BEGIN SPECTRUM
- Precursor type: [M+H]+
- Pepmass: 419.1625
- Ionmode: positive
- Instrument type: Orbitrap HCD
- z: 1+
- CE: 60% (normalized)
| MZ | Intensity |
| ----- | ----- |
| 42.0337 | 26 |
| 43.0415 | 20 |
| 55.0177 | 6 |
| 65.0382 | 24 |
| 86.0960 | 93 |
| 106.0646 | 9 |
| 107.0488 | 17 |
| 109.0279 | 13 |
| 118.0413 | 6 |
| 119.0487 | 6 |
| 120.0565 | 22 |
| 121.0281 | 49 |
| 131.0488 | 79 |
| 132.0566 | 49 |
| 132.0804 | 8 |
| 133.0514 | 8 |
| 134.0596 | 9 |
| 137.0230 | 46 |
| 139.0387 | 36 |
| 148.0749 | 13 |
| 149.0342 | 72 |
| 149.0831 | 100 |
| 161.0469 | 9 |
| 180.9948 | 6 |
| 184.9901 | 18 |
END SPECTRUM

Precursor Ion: C21H27N2O5S+
Fragments: 149.0831 C9H11NO+; 132.0566 C9H8O+; 131.0488 C9H7O+; 121.0281 C7H5O2+; 120.0565 C8H8O+; 86.0960 C5H12N+; 65.0382 C5H5+; 42.0337 C2H4N+
Formula: C21H26N2O5S
Groups: methoxy, tertiary amine, sulfonamide, benzene ring, piperidine
Smiles: COc1ccccc1C(CNS(=O)(=O)c1ccc2c(c1)OCO2)N1CCCCC1
